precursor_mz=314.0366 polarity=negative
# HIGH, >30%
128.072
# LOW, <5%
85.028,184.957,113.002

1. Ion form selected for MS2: [M-H]-
2. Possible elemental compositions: C14H15Cl2NO3 (+3.1 ppm), C12H11ClF5NO (-3.4 ppm), C7H9ClF3N7O2 (-6.2 ppm), C17H11ClFNO2 (-7.5 ppm); 71 CHNOPSFCl formulas within 10 ppm
3. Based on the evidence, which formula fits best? C14H15Cl2NO3
4. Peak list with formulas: 128.072 C6H10NO2-
5. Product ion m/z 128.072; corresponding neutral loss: C8H4Cl2O
6. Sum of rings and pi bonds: 7
7. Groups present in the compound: carboxylic acid; amide; benzene ring; pyrrolidine; aryl chloride
8. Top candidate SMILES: CC1(C(=O)O)CCN(C(=O)Cc2ccc(Cl)c(Cl)c2)C1
9. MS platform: Bruker timsTOF Pro 2
10. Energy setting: 60 eV
11. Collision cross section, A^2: 174.0
